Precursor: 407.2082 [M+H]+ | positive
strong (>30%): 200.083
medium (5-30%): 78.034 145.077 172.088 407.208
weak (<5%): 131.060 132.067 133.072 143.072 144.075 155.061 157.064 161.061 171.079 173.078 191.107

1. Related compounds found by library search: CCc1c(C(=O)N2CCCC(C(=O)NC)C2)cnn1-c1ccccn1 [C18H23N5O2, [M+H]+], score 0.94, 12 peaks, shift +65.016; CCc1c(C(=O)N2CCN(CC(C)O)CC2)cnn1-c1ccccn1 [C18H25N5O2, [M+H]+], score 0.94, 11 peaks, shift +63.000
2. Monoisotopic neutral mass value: 406.2005
3. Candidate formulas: C23H26N4O3 (+1.1 ppm), C19H34O7S (-3.9 ppm), C15H31ClN8OS (-5.1 ppm); 98 CHNOPSFCl formulas within 10 ppm
4. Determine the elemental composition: C23H26N4O3
5. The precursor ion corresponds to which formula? C23H27N4O3+
6. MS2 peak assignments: 200.083 C11H10N3O+, 172.088 C10H10N3+, 155.061 C10H7N2+, 78.034 C5H4N+
7. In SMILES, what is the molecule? CCc1c(C(=O)N2CC(Cc3cc(OC)cc(OC)c3)C2)cnn1-c1ccccn1
8. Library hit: 2-(4-{3-[(3,5-dimethoxyphenyl)methyl]azetidine-1-carbonyl}-5-ethyl-1H-pyrazol-1-yl)pyridine
9. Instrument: Bruker timsTOF Pro 2
10. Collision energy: stepped 20/40/60 eV
11. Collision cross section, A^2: 194.2
